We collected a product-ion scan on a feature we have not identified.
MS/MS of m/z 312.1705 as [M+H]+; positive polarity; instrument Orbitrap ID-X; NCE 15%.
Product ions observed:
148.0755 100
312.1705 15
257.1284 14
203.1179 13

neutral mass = 311.1634
precursor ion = C18H22N3O2+
fragments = 203.1179 C12H15N2O+, 148.0755 C9H10NO+
formula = C18H21N3O2
rdbe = 10
groups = amide, aniline nitrogen, benzene ring, pyridine
smiles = Cc1cc(OC2CN(C(=O)c3cccc(N(C)C)c3)C2)ccn1
